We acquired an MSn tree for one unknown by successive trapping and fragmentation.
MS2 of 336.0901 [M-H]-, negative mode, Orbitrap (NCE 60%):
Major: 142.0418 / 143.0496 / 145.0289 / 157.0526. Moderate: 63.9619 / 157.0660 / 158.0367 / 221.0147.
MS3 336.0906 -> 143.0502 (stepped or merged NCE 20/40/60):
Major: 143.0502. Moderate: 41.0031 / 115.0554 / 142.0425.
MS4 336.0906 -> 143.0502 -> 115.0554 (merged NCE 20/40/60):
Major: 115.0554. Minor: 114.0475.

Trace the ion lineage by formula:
C16H18NO5S- -(C6H11NO4S)-> C10H7O- -(CO)-> C9H7-
{"formula": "C16H19NO5S", "name": "(2R)-2-(4-methoxynaphthalene-1-sulfonamido)-3-methylbutanoic acid", "smiles": "COc1ccc(S(=O)(=O)NC(C(=O)O)C(C)C)c2ccccc12"}
